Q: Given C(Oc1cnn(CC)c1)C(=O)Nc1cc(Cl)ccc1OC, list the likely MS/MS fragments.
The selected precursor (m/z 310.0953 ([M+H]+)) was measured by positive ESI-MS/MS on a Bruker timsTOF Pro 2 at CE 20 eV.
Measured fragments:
- major [above 30% of base peak]: 125.072 [C6H9N2O+], 170.038 [C8H9ClNO+], 310.096 [C14H17ClN3O3+]
- moderate [5-30%]: 113.072 [C5H9N2O+]
- minor [below 5%]: 142.006 [C6H5ClNO+], 153.067, 158.037 [C7H9ClNO+], 199.040
CCS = 179.9
